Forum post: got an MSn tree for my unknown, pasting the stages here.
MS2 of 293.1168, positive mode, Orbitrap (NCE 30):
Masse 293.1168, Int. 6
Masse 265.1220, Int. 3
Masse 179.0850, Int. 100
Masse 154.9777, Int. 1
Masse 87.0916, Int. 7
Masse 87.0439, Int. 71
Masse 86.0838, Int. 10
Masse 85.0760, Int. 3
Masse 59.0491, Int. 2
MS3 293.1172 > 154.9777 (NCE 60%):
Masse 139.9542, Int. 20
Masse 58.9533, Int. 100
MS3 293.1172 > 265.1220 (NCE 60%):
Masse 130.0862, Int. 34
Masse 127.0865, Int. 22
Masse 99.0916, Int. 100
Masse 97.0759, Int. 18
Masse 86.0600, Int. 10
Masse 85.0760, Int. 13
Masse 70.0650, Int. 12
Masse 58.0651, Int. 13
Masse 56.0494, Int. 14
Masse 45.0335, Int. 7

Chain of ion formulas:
C11H21N2O5S+ -(CO)-> C10H21N2O4S+
1. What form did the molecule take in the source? [M+H]+
2. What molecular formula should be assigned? C11H20N2O5S
3. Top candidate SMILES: CCS(=O)(=O)N1CCN(C(=O)C2COCCO2)CC1
